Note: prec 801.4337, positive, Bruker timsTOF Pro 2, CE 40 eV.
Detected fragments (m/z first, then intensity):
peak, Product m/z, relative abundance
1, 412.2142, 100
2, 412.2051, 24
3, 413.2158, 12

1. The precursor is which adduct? [2M+Na]+
2. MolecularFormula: C20H28FN5O2
